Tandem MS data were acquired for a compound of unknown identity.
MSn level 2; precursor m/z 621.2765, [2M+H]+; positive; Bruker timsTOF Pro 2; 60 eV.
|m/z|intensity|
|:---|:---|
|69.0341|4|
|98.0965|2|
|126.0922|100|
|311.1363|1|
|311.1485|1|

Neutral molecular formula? C15H22N2O3S. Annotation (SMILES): C(C)S(=O)(=O)c1ccc(NC(C)CN2CCCC2=O)cc1.
